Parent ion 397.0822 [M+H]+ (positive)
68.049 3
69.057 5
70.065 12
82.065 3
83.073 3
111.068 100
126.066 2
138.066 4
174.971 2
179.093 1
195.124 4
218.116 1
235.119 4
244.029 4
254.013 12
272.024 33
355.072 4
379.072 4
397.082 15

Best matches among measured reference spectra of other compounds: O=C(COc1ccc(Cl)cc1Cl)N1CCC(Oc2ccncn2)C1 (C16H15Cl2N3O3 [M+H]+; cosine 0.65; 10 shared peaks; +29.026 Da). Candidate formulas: C16H17F4O5P (-0.1 ppm), C10H19F2N2O10P (+1.0 ppm), C17H18Cl2N4O3 (-1.7 ppm), C11H15F2N6O6P (-2.4 ppm); 109 CHNOPSFCl formulas within 5 ppm. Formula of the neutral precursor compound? C17H18Cl2N4O3. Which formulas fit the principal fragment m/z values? 272.024 C12H12Cl2NO2+, 254.013 C12H10Cl2NO+, 244.029 C11H12Cl2NO+, 235.119 C11H15N4O2+, 195.124 C9H15N4O+, 138.066 C6H8N3O+, 70.065 C4H8N+, 69.057 C4H7N+. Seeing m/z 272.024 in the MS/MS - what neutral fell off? C5H7N3O. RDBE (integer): 10. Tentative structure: CC(=O)Nc1cnn(C2CCN(C(=O)COc3ccc(Cl)cc3Cl)C2)c1. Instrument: Orbitrap ID-X. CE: NCE 30%.
